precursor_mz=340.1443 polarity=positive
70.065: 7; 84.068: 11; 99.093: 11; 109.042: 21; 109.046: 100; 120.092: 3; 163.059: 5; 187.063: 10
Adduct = [M+Na]+
Candidate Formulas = C11H26Cl2FN5 (+0.5 ppm), C17H20FN3O2 (+3.5 ppm), C14H21F6N (-8.6 ppm); 31 CHNOPSFCl formulas within 10 ppm
Formula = C17H20FN3O2
Fragments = 187.063 C9H9FN2Na+, 109.046 C7H6F+, 99.093 C5H11N2+, 84.068 C4H8N2+, 70.065 C4H8N+
Diagnostic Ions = 109.046 = fluorobenzyl
Smiles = Cc1cc(CN2CCN(C(=O)Cc3ccc(F)cc3)CC2)no1
Instrument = Bruker timsTOF Pro 2
Collision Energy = 60 eV
Ccs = 169.7
